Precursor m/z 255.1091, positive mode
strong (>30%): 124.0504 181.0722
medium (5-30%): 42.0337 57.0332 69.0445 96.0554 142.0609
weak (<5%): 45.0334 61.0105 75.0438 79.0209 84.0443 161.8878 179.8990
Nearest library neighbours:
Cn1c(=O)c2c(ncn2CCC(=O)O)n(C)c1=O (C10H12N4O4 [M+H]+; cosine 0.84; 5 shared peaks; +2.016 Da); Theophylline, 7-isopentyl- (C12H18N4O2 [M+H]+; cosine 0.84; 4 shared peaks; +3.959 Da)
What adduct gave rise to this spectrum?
[M+H]+
Molecule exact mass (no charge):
254.1015
Formula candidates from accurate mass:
C10H20ClFN2S (-0.6 ppm), C10H14N4O4 (+1.3 ppm), C13H13F3N2 (-5.0 ppm); 7 CHNOPSFCl formulas within 5 ppm
Give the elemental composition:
C10H14N4O4
Peak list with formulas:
181.0722 C7H9N4O2+, 57.0332 C3H5O+
What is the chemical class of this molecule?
Organoheterocyclic compounds > Imidazopyrimidines > Purines and purine derivatives
Biosynthetic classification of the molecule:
Alkaloids > Pseudoalkaloids > Purine alkaloids
Candidate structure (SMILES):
Cn1c(=O)c2c(ncn2CC(O)CO)n(C)c1=O
What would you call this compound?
dyphylline
Which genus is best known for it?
Haplophyllum
MS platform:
Orbitrap ID-X
CE:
60% (normalized)
